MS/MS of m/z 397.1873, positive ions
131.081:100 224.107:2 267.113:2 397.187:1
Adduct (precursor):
[M+H]+
Which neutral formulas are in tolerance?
C21H24N4O4 (+0.7 ppm), C9H24F4N10OS (+2.2 ppm), C15H33N4O2PS2 (+4.5 ppm); 49 CHNOPSFCl formulas within 5 ppm
Which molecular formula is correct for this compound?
C21H24N4O4
What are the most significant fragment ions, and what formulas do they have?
131.081 C5H11N2O2+
Predicted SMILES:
Cc1ccc(C(=O)Nc2cccc(CNC(=O)N3CCOC(C(N)=O)C3)c2)cc1
Instrument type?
Orbitrap ID-X
CE:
15% (normalized)
